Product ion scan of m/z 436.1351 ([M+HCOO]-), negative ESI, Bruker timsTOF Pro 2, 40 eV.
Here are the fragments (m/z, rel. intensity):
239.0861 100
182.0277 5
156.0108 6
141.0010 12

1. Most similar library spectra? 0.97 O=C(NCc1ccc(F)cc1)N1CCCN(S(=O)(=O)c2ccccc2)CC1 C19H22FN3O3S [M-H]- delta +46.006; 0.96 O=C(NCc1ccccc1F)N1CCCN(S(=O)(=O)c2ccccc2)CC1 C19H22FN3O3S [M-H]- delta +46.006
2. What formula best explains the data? C19H22FN3O3S
3. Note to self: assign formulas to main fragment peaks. 239.0861 C11H15N2O2S-, 182.0277 C8H8NO2S-, 141.0010 C6H5O2S-
4. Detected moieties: sulfonamide; urea; benzene ring; aryl fluoride
5. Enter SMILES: O=C(NCc1cccc(F)c1)N1CCCN(S(=O)(=O)c2ccccc2)CC1
